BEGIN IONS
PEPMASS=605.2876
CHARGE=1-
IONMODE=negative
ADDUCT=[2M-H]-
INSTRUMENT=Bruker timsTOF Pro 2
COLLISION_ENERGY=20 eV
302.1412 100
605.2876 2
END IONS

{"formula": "C17H21NO4", "fragments": "302.1412 C17H20NO4-"}
